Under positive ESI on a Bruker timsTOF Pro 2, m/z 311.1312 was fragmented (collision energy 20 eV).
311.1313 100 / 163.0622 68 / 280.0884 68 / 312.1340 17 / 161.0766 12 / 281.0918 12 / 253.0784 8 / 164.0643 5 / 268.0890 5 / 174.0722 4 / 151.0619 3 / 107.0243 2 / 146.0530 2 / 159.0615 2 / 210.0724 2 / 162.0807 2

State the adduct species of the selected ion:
[M+H]+
Formula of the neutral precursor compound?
C17H15FN4O
Give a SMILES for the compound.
Cc1noc2ncnc(N3CC=C(c4ccccc4F)CC3)c12
Compound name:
4-(2-fluorophenyl)-1-{3-methyl-[1,2]oxazolo[5,4-d]pyrimidin-4-yl}-1,2,3,6-tetrahydropyridine
